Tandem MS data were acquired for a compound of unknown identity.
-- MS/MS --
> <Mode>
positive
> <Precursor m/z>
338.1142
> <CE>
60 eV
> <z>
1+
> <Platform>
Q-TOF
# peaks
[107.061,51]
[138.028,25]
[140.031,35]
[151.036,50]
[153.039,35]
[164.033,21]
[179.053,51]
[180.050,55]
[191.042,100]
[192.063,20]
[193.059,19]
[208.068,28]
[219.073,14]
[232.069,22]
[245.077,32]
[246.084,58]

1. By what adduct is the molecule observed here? [M+H]+
2. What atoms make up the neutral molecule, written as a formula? C16H17F2N3OS
3. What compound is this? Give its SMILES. CS(=O)C1(CNc2ccc(-c3c(F)cccc3F)nn2)CCC1
